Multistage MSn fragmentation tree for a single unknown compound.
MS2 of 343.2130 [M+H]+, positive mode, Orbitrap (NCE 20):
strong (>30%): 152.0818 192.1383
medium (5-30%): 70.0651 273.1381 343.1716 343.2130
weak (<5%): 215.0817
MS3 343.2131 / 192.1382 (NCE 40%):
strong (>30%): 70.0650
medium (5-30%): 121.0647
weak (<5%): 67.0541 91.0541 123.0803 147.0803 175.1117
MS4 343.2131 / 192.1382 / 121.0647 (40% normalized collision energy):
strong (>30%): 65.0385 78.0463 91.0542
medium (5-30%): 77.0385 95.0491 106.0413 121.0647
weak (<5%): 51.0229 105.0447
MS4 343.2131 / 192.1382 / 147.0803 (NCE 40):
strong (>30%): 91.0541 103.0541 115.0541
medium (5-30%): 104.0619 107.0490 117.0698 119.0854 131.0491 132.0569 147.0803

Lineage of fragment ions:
C19H27N4O2+, minus C7H9N3O gives C12H18NO+, minus C4H9N gives C8H9O+
C19H27N4O2+, minus C7H9N3O gives C12H18NO+, minus C2H7N gives C10H11O+
FORMULA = C19H26N4O2
SMILES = CCc1cc(NC(=O)N2CCCC2Cc2cccc(OC)c2)n(C)n1
